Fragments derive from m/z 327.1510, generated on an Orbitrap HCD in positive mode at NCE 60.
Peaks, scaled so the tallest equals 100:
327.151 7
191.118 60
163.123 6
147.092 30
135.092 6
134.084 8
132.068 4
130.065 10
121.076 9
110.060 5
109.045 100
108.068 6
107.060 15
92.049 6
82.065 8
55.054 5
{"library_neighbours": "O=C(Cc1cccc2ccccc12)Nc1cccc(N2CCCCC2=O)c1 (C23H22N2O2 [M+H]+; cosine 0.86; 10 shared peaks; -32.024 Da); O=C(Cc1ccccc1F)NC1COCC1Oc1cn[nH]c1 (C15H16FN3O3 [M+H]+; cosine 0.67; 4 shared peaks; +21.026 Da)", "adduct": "[M+H]+", "formula": "C19H19FN2O2", "fragments": "191.118 C11H15N2O+; 147.092 C9H11N2+; 134.084 C8H10N2+; 130.065 C9H8N+; 121.076 C7H9N2+; 109.045 C7H6F+; 107.060 C6H7N2+; 82.065 C5H8N+", "diagnostic_ions": "109.045 = fluorobenzyl", "groups": "amide; lactam; benzene ring; aryl fluoride", "smiles": "O=C(Cc1ccc(F)cc1)Nc1ccc(N2CCCCC2=O)cc1"}
